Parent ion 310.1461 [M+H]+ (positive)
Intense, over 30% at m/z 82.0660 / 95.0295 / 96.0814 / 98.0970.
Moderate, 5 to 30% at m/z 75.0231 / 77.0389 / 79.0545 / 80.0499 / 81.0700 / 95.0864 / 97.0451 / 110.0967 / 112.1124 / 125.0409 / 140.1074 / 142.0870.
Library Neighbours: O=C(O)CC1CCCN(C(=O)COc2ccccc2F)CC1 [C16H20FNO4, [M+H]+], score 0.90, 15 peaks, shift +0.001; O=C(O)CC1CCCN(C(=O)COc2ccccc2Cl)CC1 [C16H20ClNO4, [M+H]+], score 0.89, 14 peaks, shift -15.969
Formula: C16H20FNO4
Smiles: O=C(O)CC1CCCN(C(=O)COc2cccc(F)c2)CC1
Instrument: Bruker timsTOF Pro 2
Collision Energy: 60 eV
